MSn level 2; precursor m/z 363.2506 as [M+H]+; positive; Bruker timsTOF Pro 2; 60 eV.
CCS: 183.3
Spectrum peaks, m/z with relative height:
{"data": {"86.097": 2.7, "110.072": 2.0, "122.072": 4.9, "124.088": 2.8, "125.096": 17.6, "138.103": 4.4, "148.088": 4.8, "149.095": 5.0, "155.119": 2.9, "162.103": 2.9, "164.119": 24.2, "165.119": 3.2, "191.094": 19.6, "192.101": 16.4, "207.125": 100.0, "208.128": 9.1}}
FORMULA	C18H30N6O2
SMILES	CCCN1CCCN(C(=O)NC2CCc3nnc(C(C)C)n3C2)CC1=O
